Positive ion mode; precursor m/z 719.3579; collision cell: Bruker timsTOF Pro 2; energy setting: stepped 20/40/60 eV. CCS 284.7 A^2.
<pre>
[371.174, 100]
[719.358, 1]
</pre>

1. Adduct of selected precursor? [2M+Na]+
2. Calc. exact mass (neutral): 348.1838
3. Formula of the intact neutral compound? C22H24N2O2
4. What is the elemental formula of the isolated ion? C44H48N4NaO4+
5. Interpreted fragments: 371.174 C22H24N2NaO2+
